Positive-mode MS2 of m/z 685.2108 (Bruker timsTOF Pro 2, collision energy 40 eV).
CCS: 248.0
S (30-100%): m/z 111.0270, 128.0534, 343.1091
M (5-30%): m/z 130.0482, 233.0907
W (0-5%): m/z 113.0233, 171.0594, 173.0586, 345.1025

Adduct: [2M+H]+
Formula: C16H17F3N2OS
Groups: urea; benzene ring; thiophene; trifluoromethyl
Smiles: CC(NC(=O)NCCc1cccs1)c1cccc(C(F)(F)F)c1
